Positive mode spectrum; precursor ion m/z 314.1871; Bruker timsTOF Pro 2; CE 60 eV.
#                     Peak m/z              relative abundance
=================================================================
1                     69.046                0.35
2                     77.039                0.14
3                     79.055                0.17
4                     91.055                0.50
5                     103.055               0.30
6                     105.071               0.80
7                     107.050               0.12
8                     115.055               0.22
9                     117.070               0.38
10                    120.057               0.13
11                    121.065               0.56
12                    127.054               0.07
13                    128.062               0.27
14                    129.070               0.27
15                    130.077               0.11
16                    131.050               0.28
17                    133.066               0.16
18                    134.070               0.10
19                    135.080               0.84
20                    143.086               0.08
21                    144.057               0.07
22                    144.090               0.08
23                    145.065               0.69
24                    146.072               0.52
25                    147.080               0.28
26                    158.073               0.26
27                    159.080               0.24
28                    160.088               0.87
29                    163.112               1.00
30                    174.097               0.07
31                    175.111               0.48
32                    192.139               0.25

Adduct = [M+H]+
Precursor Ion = C18H24N3O2+
Formula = C18H23N3O2
Smiles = C1Cc2ccc(OC)cc2C(C)CN1C(=O)CCn1cccn1
